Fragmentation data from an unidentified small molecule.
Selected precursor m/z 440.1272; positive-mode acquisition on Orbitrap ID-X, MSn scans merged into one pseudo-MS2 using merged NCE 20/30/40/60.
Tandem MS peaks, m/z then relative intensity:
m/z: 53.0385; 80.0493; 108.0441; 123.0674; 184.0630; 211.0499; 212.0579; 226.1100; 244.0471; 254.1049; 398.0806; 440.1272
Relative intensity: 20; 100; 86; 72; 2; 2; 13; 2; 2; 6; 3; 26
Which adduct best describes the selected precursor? [M+H]+. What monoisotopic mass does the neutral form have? 439.1202. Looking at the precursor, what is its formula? C22H22N3O5S+. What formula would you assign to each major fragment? 123.0674 C7H9NO+, 108.0441 C6H6NO+, 80.0493 C5H6N+. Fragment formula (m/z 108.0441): C6H6NO+. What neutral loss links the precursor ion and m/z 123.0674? C15H13N2O4S. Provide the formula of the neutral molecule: C22H21N3O5S. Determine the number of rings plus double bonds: 14. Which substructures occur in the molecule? lactam; methoxy; aniline nitrogen; sulfonamide; benzene ring; pyridine. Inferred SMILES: c1(S(=O)(=O)Nc2ccccc2OC)ccc2c(c1)C(=O)N(CCC)c1ncccc1O2.
